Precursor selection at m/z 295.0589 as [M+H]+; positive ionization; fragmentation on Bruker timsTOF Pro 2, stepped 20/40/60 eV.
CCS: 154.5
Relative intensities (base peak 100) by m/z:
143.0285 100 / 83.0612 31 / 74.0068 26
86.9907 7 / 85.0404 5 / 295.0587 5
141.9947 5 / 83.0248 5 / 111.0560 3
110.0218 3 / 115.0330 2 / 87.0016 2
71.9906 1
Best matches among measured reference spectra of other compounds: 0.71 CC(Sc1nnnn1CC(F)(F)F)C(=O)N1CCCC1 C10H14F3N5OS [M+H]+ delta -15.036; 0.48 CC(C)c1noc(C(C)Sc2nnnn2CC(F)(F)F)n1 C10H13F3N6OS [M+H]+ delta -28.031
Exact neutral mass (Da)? 294.0511
Suggest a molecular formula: C8H9F3N6OS
Write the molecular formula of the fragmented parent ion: C8H10F3N6OS+
Major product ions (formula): 85.0404 C3H5N2O+; 83.0612 C4H7N2+; 83.0248 C3H3N2O+
Structure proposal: Cc1noc(C(C)Sc2nnnn2CC(F)(F)F)n1
